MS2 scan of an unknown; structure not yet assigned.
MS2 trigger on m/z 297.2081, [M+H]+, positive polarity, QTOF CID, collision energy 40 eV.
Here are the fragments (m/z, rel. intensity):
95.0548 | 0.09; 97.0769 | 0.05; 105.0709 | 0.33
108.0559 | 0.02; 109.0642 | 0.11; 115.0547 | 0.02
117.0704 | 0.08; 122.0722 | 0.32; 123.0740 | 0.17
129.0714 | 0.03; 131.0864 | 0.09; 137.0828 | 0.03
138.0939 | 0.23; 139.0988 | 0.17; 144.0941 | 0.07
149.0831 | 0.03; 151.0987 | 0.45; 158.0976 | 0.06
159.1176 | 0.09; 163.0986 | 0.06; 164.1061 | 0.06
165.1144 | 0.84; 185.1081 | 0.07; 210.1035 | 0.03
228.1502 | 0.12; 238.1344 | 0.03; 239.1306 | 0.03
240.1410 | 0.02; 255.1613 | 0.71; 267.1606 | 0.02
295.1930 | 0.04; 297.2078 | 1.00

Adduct [M+H]+ -> M = 297.2081 - 1.0073 = 296.2008 Da
13 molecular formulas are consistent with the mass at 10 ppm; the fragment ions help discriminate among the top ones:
C15H25FN4O -1.4 ppm, 64%
C18H24N4 +2.5 ppm, 88%
C15H28N4S -8.9 ppm, 68%
C18H24N4 is favoured by the fragmentation data (+2.5 ppm; RDBE 9).
Identify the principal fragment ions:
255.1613 C15H19N4+, loss of C3H6
165.1144 C8H13N4+, loss of C10H12
151.0987 C7H11N4+, loss of C11H14
122.0722 C6H8N3+, loss of C12H17N
105.0709 C8H9+, loss of C10H16N4
Substructure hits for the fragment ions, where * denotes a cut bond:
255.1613 *C(CN(*)c1ccnc(N(C)C)n1)c1ccc(C)cc1
165.1144 *C(C)N(*)c1ccnc(N(C)C)n1
151.0987 *CN(*)c1ccnc(N(C)C)n1
122.0722 *c1ccnc(N(C)C)n1
The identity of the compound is Cc1ccc(C2CC(C)N(c3ccnc(N(C)C)n3)C2)cc1, formula C18H24N4.
